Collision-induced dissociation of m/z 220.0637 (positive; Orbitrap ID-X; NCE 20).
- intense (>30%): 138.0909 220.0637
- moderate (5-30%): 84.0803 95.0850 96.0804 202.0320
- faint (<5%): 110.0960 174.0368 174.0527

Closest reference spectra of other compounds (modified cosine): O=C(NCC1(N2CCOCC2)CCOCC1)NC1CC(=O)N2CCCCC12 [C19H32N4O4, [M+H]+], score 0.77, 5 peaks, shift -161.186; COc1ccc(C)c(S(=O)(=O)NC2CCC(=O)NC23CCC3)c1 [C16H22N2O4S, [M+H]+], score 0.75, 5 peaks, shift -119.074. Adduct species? [M+H]+. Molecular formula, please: C8H13NO4S. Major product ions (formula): 138.0909 C8H12NO+, 96.0804 C6H10N+, 95.0850 C7H11+, 84.0803 C5H10N+. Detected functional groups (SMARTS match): carboxylic acid; sulfonamide; pyrrolidine. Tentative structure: CC12CCCN1S(=O)(=O)C(C(=O)O)C2.
